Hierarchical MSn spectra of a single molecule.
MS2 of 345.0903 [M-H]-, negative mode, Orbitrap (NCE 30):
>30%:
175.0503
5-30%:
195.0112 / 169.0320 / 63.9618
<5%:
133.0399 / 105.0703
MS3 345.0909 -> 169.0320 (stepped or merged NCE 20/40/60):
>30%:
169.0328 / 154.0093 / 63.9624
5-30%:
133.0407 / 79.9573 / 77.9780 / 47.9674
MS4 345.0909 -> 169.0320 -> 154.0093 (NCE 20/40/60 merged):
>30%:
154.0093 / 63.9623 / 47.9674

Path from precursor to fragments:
C17H17N2O4S- -(C9H8N2O2)-> C8H9O2S- -(CH3)-> C7H6O2S-
Formula	C17H18N2O4S
Smiles	CC(=O)Nc1cccc(NC(=O)CS(=O)(=O)Cc2ccccc2)c1
